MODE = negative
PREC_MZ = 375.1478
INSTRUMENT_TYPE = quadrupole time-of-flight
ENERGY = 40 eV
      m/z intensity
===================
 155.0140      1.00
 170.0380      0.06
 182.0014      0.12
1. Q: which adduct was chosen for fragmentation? [M-H]-
2. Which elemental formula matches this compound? C20H25ClN2O3
3. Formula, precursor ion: C20H24ClN2O3-
4. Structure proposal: c1ccccc1N(CC(=O)Nc1cc(C)c(Cl)cc1OC)CC(O)CC
5. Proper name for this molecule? N-(4-chloro-2-methoxy-5-methylphenyl)-2-[(2-hydroxybutyl)(phenyl)amino]acetamide
